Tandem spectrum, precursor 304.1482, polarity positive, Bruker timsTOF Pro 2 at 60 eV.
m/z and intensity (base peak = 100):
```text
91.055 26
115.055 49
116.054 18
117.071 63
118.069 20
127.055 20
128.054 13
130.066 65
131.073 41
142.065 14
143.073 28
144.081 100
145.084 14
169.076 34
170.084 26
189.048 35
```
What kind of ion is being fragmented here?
[M+H]+
Give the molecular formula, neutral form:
C16H21N3OS
Which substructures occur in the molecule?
amide, thioether, benzene ring, imidazole
Structure, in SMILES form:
CCN(CC)C(=O)CSc1nccn1-c1cccc(C)c1
